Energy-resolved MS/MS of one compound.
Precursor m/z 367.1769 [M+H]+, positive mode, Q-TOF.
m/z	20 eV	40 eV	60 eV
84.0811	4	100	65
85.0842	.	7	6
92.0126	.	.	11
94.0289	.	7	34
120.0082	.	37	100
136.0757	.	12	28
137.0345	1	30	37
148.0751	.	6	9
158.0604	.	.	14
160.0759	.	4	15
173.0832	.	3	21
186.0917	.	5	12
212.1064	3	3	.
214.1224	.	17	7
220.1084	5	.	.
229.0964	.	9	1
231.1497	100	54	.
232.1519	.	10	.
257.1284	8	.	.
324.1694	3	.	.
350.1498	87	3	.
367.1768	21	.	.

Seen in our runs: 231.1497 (C14H19N2O+) tops the low-energy scan, 120.0082 (C6H2NO2+) tops the high-energy scan.
Which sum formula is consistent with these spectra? C20H22N4O3
Assigned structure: c1c(C(N)=O)c[nH]c1C(=O)N1CCC(c2c[nH]c3ccc(OC)cc23)CC1
